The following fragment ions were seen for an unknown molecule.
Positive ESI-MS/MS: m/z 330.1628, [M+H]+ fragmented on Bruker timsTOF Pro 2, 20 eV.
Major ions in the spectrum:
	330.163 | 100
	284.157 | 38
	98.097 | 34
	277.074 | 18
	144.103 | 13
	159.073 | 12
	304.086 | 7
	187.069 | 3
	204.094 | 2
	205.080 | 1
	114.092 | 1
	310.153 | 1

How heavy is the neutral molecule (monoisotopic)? 329.1551
Report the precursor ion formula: C15H22F2N3O3+
Propose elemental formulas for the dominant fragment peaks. 98.097 C6H12N+
Composition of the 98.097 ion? C6H12N+
Seeing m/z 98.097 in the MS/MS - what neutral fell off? C9H10F2N2O3
Elemental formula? C15H21F2N3O3
Unsaturation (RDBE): 6
Which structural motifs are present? carboxylic acid; amide; pyrazole
Structure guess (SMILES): n1c(C)c(CC(=O)NC2(C(=O)O)CCCCC2)c(C)n1C(F)F
